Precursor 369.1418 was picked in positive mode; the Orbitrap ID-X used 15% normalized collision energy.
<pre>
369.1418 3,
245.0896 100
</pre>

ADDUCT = [M+H]+
NEUTRAL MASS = 368.1348
CANDIDATE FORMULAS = C18H19F3N2O3 (-0.7 ppm), C14H26FN2O4PS (+2.8 ppm), C18H22ClF5 (+4.1 ppm); 49 CHNOPSFCl formulas within 5 ppm
FORMULA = C18H19F3N2O3
FRAGMENTS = 245.0896 C11H12F3N2O+
SMILES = COc1ccc(OCCCn2nc(C3CC3)cc(C(F)(F)F)c2=O)cc1
